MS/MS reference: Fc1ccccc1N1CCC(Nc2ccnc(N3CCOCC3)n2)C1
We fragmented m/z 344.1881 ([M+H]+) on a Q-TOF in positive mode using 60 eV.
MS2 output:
mz,intensity,formula
95.030,34,C6H4F+
109.046,8,C7H6F+
122.041,100,C7H5FN+
124.056,14,C7H7FN+
137.083,12,
148.057,8,C9H7FN+
162.073,14,C10H9FN+
164.088,27,C10H11FN+
Ion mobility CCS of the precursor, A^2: 188.0
